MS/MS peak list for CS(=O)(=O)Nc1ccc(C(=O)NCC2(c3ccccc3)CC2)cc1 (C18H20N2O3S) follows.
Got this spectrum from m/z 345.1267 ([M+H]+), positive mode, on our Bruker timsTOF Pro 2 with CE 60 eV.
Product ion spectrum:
77.039 3.0 C6H5+ | 91.042 53.6 C6H5N+ | 91.055 37.6 C7H7+ | 92.027 11.6 | 92.051 24.3 C6H6N+ | 103.055 19.4 C8H7+ | 108.045 2.0 | 115.055 5.9 C9H7+ | 116.063 7.8 C9H8+ | 119.037 100.0 C7H5NO+ | 120.045 39.5 C7H6NO+ | 121.029 3.1 | 129.070 5.1 C10H9+ | 131.087 5.5 C10H11+ | 136.064 3.9 C7H8N2O+ | 198.023 12.9 C8H8NO3S+
CCS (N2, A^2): 187.9
